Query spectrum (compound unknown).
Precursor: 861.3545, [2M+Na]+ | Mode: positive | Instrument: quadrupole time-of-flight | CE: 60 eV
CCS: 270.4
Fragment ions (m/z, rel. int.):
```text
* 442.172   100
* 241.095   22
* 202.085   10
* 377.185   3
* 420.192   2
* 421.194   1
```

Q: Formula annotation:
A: C22H24F3N3O2
Q: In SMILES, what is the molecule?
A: CC(C)C(=O)Nc1cccc(CNC(=O)N2CCc3cccc(C(F)(F)F)c3C2)c1
Q: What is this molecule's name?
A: N-{[3-(2-methylpropanamido)phenyl]methyl}-8-(trifluoromethyl)-1,2,3,4-tetrahydroisoquinoline-2-carboxamide
